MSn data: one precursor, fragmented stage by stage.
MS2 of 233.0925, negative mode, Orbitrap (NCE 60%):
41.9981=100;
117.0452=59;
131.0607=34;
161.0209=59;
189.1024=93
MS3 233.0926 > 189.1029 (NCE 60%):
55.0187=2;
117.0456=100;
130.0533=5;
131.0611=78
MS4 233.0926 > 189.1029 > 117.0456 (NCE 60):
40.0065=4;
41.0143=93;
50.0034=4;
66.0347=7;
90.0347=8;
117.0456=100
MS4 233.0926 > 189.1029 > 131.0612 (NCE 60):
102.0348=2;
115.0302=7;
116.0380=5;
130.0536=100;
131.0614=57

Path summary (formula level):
C12H13N2O3- -(CO2)-> C11H13N2O- -(C4H8O)-> C7H5N2-
C12H13N2O3- -(CO2)-> C11H13N2O- -(C3H6O)-> C8H7N2-
How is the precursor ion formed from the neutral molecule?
[M-H]-
Formula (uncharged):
C12H14N2O3
Give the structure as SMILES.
CC1Nc2ccc(C(=O)O)cc2NC(=O)C1C
